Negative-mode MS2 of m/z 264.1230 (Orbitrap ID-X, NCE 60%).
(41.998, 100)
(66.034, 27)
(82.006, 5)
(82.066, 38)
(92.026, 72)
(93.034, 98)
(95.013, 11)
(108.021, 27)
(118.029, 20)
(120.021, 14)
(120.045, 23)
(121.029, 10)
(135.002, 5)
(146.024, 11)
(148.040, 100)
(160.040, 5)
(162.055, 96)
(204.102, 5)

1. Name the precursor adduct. [M-H]-
2. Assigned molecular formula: C14H19NO4
3. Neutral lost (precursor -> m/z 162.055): C5H10O2
4. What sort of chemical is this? Organic acids and derivatives > Carboxylic acids and derivatives > Amino acids, peptides, and analogues
5. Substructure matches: carboxylic acid, amide, methoxy, benzene ring
6. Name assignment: (2R)-2-[(4-methoxyphenyl)formamido]-4-methylpentanoic acid
7. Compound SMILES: COc1ccc(C(=O)NC(CC(C)C)C(=O)O)cc1
